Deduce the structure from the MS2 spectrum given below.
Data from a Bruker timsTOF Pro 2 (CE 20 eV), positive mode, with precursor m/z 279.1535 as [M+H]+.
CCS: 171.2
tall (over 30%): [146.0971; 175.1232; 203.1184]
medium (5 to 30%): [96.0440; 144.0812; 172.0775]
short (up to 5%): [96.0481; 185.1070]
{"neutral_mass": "278.1453", "precursor_ion": "C15H23N2OS+", "fragments": "203.1184 C12H15N2O+; 175.1232 C11H15N2+; 146.0971 C10H12N+; 144.0812 C10H10N+; 96.0440 C5H6NO+", "formula": "C15H22N2OS", "smiles": "CC(C)SCc1cccc(NC2CCN(C)C2=O)c1"}
